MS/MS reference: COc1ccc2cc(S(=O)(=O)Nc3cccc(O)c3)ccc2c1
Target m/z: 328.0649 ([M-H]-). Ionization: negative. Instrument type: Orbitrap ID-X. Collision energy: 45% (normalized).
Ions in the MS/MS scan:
strong (>30%): 156.0571 209.0597 249.0783
medium (5-30%): 92.0135 181.0523 222.0676 248.0706 328.0638
